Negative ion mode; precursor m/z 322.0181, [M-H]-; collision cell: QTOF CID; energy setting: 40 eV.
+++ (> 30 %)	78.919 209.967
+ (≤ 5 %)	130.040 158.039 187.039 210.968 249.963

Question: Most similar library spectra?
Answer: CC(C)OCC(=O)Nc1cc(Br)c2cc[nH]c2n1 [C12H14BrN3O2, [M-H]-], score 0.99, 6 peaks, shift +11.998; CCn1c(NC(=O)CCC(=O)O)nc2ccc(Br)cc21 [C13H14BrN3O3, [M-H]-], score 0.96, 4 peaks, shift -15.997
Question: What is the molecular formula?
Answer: C13H14BrN3O2
Question: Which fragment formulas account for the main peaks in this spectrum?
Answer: 249.963 C9H5BrN3O-, 209.967 C7H5BrN3-, 78.919 Br-
Question: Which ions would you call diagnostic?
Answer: 78.919 = bromide
Question: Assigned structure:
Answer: O=C(COCC1CC1)Nc1cc(Br)c2cc[nH]c2n1
